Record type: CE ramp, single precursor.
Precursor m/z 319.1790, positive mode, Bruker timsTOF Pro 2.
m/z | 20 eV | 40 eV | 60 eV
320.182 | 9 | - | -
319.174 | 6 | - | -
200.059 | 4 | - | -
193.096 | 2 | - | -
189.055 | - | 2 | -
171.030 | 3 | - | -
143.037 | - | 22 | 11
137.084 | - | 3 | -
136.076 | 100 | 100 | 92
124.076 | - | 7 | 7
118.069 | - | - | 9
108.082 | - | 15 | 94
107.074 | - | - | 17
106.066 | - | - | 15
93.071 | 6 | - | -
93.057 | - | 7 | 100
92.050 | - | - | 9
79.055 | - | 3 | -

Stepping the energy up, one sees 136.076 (C8H10NO+) lose its lead to 93.057 (C6H7N+).
Q: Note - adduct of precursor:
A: [M+Na]+
Q: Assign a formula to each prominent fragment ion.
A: 143.037 C9H5NO+; 136.076 C8H10NO+; 108.082 C7H10N+; 107.074 C7H9N+; 106.066 C7H8N+; 93.057 C6H7N+
Q: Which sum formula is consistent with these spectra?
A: C19H24N2O
Q: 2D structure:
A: CCCC(=O)Nc1cccc(CNCc2ccc(C)cc2)c1
